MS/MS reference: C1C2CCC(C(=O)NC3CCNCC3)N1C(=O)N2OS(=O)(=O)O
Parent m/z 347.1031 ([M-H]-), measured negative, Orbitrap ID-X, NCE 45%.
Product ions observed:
intense (over 30%): 79.9569 [O3S-]; 95.9518 [O4S-]; 96.9596 [HO4S-]. moderate (5 to 30%): 347.1016 [C12H19N4O6S-].
